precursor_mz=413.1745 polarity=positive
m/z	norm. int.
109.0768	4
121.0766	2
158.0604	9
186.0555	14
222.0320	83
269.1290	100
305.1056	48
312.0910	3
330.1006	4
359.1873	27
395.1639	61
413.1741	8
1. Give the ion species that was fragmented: [M+H]+
2. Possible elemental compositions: C22H25ClN4O2 (+1.5 ppm), C16H30Cl2N4O4 (+6.8 ppm), C15H30ClN4O5P (+7.3 ppm), C19H26ClF5N2 (-7.9 ppm); 141 CHNOPSFCl formulas within 10 ppm
3. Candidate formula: C22H25ClN4O2
4. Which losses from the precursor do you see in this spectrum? H2O (water) to 395.1639
5. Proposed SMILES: c1cc(C)nc(NCC2CCCN2C(=O)c2ccc(Cl)c(N3CCCC3=O)c2)c1
6. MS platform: Bruker timsTOF Pro 2
7. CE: 40 eV
8. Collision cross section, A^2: 197.6
